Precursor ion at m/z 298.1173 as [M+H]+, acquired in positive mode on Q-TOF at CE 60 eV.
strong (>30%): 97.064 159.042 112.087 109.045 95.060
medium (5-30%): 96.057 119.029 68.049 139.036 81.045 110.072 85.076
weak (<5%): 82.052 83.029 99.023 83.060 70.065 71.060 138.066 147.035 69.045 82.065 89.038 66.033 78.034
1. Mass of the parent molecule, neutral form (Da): 297.1089
2. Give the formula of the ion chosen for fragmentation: C14H15F3N3O+
3. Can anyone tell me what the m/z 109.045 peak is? C7H6F+
4. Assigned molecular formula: C14H14F3N3O
5. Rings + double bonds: 8
6. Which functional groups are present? amide; benzene ring; pyrazole; trifluoromethyl
7. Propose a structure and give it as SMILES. Cc1cc(NC(=O)Cc2cccc(C(F)(F)F)c2)n(C)n1
